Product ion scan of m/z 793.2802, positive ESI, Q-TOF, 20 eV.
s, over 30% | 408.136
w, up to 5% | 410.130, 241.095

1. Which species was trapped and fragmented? [2M+Na]+
2. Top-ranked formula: C20H23N3O3S
3. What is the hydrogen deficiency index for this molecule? 11
4. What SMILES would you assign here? CCc1nnc(C2CC(O)CN2C(=O)CCCc2csc3ccccc23)o1
